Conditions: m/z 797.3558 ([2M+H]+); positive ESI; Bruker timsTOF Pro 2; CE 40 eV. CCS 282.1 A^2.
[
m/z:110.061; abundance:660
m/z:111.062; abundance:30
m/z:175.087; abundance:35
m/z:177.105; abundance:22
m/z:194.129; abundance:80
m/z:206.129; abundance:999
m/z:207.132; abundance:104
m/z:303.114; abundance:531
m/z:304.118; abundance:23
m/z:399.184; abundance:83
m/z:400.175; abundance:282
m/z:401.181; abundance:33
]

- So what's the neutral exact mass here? 398.1754
- Based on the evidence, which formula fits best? C21H23FN4O3
- Identify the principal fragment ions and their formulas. 303.114 C16H16FN2O3+; 206.129 C11H16N3O+; 194.129 C10H16N3O+
- Output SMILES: CN1C(=O)CC(CNC(=O)c2cc3c(C)ccc(F)c3o2)C1c1cnn(C)c1C
